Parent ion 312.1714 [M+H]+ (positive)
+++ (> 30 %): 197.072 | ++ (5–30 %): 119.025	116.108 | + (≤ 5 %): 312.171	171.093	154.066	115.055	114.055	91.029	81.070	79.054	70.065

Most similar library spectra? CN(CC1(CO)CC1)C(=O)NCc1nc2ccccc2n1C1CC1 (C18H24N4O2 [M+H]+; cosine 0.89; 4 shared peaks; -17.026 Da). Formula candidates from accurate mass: C18H21N3O2 (+2.4 ppm), C12H23F2N3O4 (-4.9 ppm), C13H22ClN7 (+5.1 ppm), C14H27ClFNO3 (-7.2 ppm); 24 CHNOPSFCl formulas within 10 ppm. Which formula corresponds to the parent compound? C18H21N3O2. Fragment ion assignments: 197.072 C12H9N2O+; 171.093 C11H11N2+; 119.025 C6H3N2O+; 116.108 C6H14NO+. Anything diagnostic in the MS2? 70.065 = pyrrolinium (proline/pyrrolidine immonium). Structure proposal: O=C(Nc1ccnc(-c2ccccc2)c1)N1CCCC1CCO. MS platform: Bruker timsTOF Pro 2. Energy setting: stepped 20/40/60 eV. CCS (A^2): 177.8.
